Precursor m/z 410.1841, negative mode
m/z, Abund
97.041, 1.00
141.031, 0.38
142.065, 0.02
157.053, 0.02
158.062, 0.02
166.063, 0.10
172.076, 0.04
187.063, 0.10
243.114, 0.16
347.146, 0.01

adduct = [M-H]-
formula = C21H25N5O4
fragments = 243.114 C14H15N2O2-, 172.076 C11H10NO-, 166.063 C7H8N3O2-, 97.041 C4H5N2O-
groups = amide, methoxy, benzene ring, morpholine, imidazole, pyrazole
smiles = COc1cccc(-n2nc(C)c(C3COCCN3C(=O)c3cn(C)c(=O)[nH]3)c2C)c1
instrument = Bruker timsTOF Pro 2
collision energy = 40 eV
ccs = 193.6
